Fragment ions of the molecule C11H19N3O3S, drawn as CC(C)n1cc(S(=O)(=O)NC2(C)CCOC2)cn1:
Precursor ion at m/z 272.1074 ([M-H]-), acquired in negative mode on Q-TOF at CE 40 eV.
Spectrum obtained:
Strong (30-100%): [109.0780 [C6H9N2-]]
Medium (5-30%): [67.0311 [C3H3N2-], 173.0402 [C6H9N2O2S-]]
Weak (0-5%): [63.9632 [O2S-], 173.0497]
CCS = 165.1
